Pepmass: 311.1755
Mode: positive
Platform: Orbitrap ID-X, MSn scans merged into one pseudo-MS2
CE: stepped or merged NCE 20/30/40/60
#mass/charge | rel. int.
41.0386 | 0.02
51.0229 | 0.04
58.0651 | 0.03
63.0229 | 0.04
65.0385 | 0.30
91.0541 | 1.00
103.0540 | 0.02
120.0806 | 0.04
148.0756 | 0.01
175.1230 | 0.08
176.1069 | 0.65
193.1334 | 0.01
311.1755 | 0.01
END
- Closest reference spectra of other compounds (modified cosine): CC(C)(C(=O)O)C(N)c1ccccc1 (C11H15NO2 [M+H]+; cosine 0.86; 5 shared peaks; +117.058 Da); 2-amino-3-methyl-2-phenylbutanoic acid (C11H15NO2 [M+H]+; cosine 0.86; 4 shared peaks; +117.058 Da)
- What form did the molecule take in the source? [M+H]+
- Molecular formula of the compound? C19H22N2O2
- Functional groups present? amide; benzene ring
- What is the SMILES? O=C(Cc1ccccc1)NCCCNC(=O)Cc1ccccc1
